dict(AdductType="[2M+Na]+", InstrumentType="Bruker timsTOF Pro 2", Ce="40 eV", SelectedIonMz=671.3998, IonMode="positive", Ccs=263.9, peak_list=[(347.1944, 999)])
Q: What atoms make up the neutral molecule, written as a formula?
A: C17H28N2O4
Q: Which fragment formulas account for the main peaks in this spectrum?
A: 347.1944 C17H28N2NaO4+
